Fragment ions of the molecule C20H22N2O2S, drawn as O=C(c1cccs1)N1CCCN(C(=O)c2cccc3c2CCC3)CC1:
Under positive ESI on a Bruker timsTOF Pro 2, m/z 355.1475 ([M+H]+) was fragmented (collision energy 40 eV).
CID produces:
mass/charge    I [%]          assignment
============================================
91.0550        2.7            C7H7+
115.0547       9.7            C9H7+
117.0704       31.5           C9H9+
145.0656       100.0          C10H9O+
